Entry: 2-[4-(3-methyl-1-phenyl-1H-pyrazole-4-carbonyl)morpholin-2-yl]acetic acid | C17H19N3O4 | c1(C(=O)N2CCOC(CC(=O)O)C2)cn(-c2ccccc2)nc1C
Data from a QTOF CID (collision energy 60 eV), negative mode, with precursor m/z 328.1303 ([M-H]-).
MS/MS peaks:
BIG PEAKS: 116.0510 / 157.0768
MID-SIZE PEAKS: 141.0459
